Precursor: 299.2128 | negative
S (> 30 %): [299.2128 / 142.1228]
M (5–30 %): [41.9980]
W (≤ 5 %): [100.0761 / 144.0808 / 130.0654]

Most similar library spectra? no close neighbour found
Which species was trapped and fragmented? [M-H]-
exact_mass_neutral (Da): 300.2202
Assigned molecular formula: C19H28N2O
Assigned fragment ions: 41.9980 CNO-
Tentative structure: CCCC(CCC)C(=O)NCCc1c[nH]c2ccc(C)cc12
Which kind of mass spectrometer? Orbitrap ID-X
Which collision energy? merged NCE 20/45/60
